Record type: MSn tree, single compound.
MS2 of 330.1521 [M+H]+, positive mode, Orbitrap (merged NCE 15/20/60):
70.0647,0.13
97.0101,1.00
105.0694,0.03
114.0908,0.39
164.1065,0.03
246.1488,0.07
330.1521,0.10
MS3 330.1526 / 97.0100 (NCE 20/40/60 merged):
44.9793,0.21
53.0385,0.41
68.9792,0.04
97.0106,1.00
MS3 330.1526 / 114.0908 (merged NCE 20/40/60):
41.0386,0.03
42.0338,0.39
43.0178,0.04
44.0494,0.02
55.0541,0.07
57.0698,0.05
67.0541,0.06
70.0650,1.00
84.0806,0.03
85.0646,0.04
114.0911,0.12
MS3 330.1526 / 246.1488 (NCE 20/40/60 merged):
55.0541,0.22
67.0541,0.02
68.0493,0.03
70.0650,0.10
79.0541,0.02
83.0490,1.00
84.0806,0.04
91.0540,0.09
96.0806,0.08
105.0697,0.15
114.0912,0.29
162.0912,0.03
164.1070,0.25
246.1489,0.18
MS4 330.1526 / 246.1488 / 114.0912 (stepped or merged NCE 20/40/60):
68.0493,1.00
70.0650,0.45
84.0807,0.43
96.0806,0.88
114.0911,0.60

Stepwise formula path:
C19H24NO2S+, minus C14H19NO2 gives C5H5S+
C19H24NO2S+, minus C13H12OS gives C6H12NO+
C19H24NO2S+, minus C4H4S gives C15H20NO2+, minus C9H8O gives C6H12NO+
FORMULA	C19H23NO2S
SMILES	c1ccsc1CN(C(=O)CCc1ccccc1)C1CCOCC1
